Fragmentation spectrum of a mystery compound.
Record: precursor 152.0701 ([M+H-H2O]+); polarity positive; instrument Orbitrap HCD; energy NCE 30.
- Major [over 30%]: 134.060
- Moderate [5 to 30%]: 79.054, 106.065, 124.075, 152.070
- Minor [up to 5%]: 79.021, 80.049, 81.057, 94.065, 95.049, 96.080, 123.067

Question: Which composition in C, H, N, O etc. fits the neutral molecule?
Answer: C8H11NO3
Question: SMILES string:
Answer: Cc1ncc(CO)c(CO)c1O
Question: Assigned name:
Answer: pyridoxine
